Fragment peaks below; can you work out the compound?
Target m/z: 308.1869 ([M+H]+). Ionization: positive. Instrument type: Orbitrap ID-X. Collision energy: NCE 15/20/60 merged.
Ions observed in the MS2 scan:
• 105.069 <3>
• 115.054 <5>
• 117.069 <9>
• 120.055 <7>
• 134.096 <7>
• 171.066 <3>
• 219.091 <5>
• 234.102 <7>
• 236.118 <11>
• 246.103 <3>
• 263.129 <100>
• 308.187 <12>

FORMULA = C18H21N5
SMILES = Cc1ccc(C(CNc2ncnc3ncccc23)N(C)C)cc1
